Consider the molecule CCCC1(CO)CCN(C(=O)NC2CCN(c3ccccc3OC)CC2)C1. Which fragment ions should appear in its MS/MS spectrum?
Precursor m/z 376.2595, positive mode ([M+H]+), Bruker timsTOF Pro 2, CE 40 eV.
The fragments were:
109.1014 (5, C8H13+), 126.1280 (3, C8H16N+), 127.1118 (3, C8H15O+), 136.0764 (20, C8H10NO+), 144.1387 (10, C8H18NO+), 162.0924 (11, C10H12NO+), 170.1180 (10, C9H16NO2+), 175.0994 (3, C11H13NO+), 188.1079 (8, C12H14NO+), 190.1233 (66, C12H16NO+), 233.1289 (100, C13H17N2O2+), 253.1918 (10, C14H25N2O2+)
